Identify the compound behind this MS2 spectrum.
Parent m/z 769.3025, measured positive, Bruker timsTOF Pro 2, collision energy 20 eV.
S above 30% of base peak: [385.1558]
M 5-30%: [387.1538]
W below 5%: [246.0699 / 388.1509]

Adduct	[2M+H]+
Formula	C17H20N8OS
Smiles	C1CC(C(=O)N2CCC(c3nn[nH]n3)C2)N(c2ncnc3sc(C)cc23)C1
